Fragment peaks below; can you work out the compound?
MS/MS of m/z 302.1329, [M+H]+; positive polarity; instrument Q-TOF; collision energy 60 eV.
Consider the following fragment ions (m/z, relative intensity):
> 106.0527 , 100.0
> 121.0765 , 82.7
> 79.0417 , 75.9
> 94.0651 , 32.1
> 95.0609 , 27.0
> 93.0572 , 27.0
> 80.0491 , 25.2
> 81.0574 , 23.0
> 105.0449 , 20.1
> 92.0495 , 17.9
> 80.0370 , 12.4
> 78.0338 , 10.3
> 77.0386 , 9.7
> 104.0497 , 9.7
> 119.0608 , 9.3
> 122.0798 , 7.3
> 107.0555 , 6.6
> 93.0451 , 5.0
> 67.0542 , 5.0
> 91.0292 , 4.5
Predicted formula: C16H19N3OS. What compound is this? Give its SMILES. CSc1cccc(N(C)C(=O)c2cc(N(C)C)ccn2)c1. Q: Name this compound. 4-(dimethylamino)-N-methyl-N-[3-(methylsulfanyl)phenyl]pyridine-2-carboxamide.
